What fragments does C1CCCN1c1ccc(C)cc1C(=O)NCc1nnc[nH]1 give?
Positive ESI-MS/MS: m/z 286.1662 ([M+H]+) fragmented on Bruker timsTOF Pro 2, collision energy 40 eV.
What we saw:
strong (>30%): 155.073 170.097 188.108
medium (5-30%): 128.062 143.086 153.070 154.066
weak (<5%): 103.055 141.070 145.089 146.061 160.077 168.082 169.089
Collision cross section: 169.5
